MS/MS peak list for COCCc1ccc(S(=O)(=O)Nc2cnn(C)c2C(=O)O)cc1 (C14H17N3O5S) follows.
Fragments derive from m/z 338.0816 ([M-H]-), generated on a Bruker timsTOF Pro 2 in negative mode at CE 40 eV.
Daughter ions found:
-----
135.081;22
151.076;3
199.043;100
215.106;2
279.069;4
294.091;16
-----
Ion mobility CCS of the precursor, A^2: 172.8
